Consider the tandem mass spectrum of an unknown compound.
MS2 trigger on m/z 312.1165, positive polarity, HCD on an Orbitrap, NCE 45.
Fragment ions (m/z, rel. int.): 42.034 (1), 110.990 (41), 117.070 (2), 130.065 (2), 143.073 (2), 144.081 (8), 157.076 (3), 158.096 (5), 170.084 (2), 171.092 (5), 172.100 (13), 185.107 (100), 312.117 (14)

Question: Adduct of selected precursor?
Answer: [M+H]+
Question: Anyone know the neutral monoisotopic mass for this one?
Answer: 311.1092
Question: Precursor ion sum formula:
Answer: C17H18N3OS+
Question: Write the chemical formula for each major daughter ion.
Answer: 185.107 C12H13N2+; 172.100 C11H12N2+; 171.092 C11H11N2+; 110.990 C5H3OS+
Question: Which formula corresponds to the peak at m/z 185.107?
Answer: C12H13N2+
Question: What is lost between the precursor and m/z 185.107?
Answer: C5H5NOS
Question: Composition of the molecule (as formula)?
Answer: C17H17N3OS
Question: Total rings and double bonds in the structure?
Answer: 11
Question: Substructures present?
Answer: amide, benzene ring, thiophene, pyrazole
Question: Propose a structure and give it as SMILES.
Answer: Cn1nccc1-c1ccc(CCNC(=O)c2ccsc2)cc1
